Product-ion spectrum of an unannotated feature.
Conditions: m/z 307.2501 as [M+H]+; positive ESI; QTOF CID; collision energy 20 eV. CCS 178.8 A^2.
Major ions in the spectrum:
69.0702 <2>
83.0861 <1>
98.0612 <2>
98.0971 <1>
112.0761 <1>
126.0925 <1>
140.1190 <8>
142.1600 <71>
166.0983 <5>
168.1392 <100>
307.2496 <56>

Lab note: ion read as [M+H]+, so M = 307.2501 - 1.0073 = 306.2428 Da.
formula_candidates=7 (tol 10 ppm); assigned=C17H30N4O; error=+2.8 ppm; rdbe=5
Fragment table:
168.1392 C10H18NO+, loss of C7H13N3
166.0983 C8H12N3O+, loss of C9H19N
142.1600 C9H20N+, loss of C8H11N3O
140.1190 C7H14N3+, loss of C10H17NO
Which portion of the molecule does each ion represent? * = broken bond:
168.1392 *C(=O)N1CCCC1CC(C)(C)C
166.0983 *C(=O)NCCCc1cn[nH]c1C
142.1600 *N1CCCC1CC(C)(C)C
140.1190 *NCCCc1cn[nH]c1C
Hence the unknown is Cc1[nH]ncc1CCCNC(=O)N1CCCC1CC(C)(C)C, corresponding to C17H30N4O.
Configuration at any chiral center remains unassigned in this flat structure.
